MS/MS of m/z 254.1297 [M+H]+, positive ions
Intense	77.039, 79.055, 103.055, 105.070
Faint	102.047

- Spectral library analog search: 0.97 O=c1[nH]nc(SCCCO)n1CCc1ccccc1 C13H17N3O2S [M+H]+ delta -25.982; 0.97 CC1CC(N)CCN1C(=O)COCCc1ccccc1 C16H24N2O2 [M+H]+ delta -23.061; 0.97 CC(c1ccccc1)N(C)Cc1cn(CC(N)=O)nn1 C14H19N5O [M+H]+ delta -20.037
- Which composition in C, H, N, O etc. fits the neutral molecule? C15H15N3O
- Report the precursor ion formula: C15H16N3O+
- Determine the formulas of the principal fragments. 105.070 C8H9+, 103.055 C8H7+, 79.055 C6H7+, 77.039 C6H5+
- Molecular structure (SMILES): C=C(C)c1nc(C#N)c(NCc2ccc(C)cc2)o1
- Instrument: Bruker timsTOF Pro 2
- CE: 60 eV
